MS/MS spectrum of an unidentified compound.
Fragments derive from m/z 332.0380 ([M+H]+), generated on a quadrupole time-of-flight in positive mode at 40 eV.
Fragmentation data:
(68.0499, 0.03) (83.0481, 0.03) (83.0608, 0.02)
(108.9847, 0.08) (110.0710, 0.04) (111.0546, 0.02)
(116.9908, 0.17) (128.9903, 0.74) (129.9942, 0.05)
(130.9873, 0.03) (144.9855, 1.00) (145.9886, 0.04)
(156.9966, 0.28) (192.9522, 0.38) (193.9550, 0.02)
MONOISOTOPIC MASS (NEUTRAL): 331.0306. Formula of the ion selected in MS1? C11H12ClFN5O2S+. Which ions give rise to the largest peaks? 192.9522 C6H3ClFO2S+, 128.9903 C6H3ClF+, 110.0710 C5H8N3+, 68.0499 C4H6N+. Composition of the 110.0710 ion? C5H8N3+. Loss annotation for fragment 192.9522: C5H9N5. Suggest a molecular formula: C11H11ClFN5O2S. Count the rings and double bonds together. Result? 8. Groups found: sulfonamide; benzene ring; pyrrolidine; aryl fluoride; aryl chloride. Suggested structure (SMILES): O=S(=O)(c1ccc(Cl)cc1F)N1CCC(c2nn[nH]n2)C1.
